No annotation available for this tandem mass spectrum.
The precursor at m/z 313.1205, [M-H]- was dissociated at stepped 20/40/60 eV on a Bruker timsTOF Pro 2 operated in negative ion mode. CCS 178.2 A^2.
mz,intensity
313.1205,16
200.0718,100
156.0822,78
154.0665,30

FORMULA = C17H18N2O4
NAME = 4-(1-methyl-5-phenyl-1H-pyrrole-2-carbonyl)morpholine-3-carboxylic acid
SMILES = c1cc(C(=O)N2CCOCC2C(=O)O)n(C)c1-c1ccccc1
